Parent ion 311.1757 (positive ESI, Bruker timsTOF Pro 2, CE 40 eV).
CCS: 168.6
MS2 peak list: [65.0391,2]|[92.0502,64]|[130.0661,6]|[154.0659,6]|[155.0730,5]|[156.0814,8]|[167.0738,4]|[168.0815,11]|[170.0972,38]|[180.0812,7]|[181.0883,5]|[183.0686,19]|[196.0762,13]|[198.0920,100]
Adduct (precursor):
[M+H]+
Write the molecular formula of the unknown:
C19H22N2O2
Which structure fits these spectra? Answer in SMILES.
OCC1C2CN(Cc3ccccc3OCc3ccccn3)CC12
